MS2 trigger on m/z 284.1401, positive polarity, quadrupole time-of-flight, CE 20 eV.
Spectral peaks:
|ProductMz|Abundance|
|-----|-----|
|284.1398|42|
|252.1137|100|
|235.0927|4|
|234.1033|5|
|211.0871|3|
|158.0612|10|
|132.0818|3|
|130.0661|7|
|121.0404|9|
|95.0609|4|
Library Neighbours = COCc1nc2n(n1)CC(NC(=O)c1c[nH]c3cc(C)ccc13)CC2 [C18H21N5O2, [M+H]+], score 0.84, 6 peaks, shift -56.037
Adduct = [M+H]+
Formula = C16H17N3O2
Neutral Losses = CH4O (methanol) to 252.1137
Smiles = COC1Cc2ccccc2N(C(=O)c2ccc(C)nn2)C1
Name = 3-methoxy-1-(6-methylpyridazine-3-carbonyl)-1,2,3,4-tetrahydroquinoline
